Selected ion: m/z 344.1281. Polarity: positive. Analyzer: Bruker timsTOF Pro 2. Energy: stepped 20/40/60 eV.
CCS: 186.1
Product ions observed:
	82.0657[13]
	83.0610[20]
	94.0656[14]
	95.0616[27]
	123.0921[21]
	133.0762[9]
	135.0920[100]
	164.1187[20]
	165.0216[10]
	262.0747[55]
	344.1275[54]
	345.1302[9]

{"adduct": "[M+H]+", "precursor_ion": "C17H19ClN5O+", "formula": "C17H18ClN5O", "groups": "amide; tertiary amine; nitrile; benzene ring; pyrrolidine; pyrazole; aryl chloride", "name": "N-(3-chloro-4-cyanophenyl)-2-[2-(1-methyl-1H-pyrazol-5-yl)pyrrolidin-1-yl]acetamide", "smiles": "Cn1nccc1C1CCCN1CC(=O)Nc1ccc(C#N)c(Cl)c1"}
